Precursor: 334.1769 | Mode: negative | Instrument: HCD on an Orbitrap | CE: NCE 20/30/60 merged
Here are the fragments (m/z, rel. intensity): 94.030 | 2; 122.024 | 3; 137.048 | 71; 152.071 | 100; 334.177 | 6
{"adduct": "[M-H]-", "formula": "C17H25N3O4", "smiles": "COc1cc(NC(=O)NC2CN(C3CCOCC3)C2)cc(OC)c1"}
